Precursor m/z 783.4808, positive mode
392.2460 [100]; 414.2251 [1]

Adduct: [2M+H]+
Neutral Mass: 391.2372
Formula: C23H29N5O
Fragments: 392.2460 C23H30N5O+
Instrument: Bruker timsTOF Pro 2
Collision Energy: 20 eV
Ccs: 277.6
